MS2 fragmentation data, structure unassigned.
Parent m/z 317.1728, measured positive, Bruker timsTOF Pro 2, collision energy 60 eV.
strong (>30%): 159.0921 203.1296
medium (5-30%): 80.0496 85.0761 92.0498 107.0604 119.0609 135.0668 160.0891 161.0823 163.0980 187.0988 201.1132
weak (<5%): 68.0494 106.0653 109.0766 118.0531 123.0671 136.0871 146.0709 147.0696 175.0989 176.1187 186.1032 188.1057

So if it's [M+H]+, the molecule itself is 317.1728 - 1.0073 = 316.1655 Da.
33 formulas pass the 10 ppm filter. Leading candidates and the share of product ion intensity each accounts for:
C15H20N6O2 +2.4 ppm, 99%
C19H24O4 -6.1 ppm, 49%
C14H24N2O6 +6.6 ppm, 61%
C10H18F2N10 -9.1 ppm, 93%
Under C15H20N6O2, m/z 160.0891 reads as C9H10N3+; under C10H18F2N10 it has no valid formula.
Consensus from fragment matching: C15H20N6O2 (+2.4 ppm error, RDBE 9).
Key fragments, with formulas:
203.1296 C11H15N4+, loss of C4H6N2O2
201.1132 C11H13N4+, loss of C4H8N2O2
163.0980 C8H11N4+, loss of C7H10N2O2
161.0823 C8H9N4+, loss of C7H12N2O2
119.0609 C7H7N2+, loss of C8H14N4O2
Interpreted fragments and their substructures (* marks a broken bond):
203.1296 *C1CN(c2cc(NC3CC3)ncn2)CC1*
201.1132 *C1CN(c2cc(NC3CC3)ncn2)CC1*
Structure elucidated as Cn1cc(OC2CN(c3cc(NC4CC4)ncn3)CC2O)cn1; its formula is C15H20N6O2.
Any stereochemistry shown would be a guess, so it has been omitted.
